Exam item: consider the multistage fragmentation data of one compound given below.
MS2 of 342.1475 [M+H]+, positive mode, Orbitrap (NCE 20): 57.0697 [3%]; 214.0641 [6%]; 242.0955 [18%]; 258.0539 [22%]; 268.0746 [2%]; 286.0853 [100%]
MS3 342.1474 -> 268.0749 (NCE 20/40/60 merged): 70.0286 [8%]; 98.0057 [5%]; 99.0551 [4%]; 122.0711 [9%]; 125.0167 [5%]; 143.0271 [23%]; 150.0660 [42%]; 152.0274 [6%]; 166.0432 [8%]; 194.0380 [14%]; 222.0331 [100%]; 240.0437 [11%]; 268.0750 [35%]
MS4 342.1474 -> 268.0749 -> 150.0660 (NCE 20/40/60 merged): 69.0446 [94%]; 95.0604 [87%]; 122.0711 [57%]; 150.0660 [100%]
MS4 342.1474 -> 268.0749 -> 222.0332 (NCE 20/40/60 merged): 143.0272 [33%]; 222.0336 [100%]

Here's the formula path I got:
C15H24N3O4S+ -(C4H10O)-> C11H14N3O3S+ -(C2H6O)-> C9H8N3O2S+
FORMULA: C15H23N3O4S
SMILES: N1(c2nc(C(=O)OCC)cs2)CCN(C(=O)OC(C)(C)C)CC1
